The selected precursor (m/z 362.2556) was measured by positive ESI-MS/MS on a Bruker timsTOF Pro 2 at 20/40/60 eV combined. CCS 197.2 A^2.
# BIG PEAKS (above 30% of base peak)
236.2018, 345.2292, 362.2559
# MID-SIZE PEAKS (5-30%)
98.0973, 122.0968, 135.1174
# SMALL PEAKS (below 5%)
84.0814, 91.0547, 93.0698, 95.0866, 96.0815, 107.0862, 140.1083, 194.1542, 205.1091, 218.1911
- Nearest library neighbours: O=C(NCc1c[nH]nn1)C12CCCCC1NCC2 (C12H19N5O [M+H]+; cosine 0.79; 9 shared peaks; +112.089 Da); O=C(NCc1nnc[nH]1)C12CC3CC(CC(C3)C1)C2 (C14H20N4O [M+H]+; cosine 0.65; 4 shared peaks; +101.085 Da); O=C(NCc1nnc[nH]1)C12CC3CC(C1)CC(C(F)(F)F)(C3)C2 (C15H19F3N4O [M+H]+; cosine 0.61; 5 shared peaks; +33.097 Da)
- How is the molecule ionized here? [M+H]+
- Exact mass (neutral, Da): 361.2478
- Possible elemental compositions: C19H31N5O2 (+1.5 ppm), C17H36N3O3P (-3.1 ppm), C14H31F4N5O (+5.1 ppm), C16H35N5O2S (-7.8 ppm), C19H36FNO2S (+9.0 ppm); 14 CHNOPSFCl formulas within 10 ppm
- Proposed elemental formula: C19H31N5O2
- Formula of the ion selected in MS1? C19H32N5O2+
- Fragment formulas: 345.2292 C19H29N4O2+; 236.2018 C15H26NO+; 140.1083 C8H14NO+; 135.1174 C10H15+; 122.0968 C8H12N+; 98.0973 C6H12N+; 96.0815 C6H10N+; 93.0698 C7H9+
- Diagnostic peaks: 84.0814 = tetrahydropyridinium (piperidine type)
- Enter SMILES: NC(=O)c1ncn(C2CCN(CC3CCC4(CCCCC4)O3)CC2)c1N
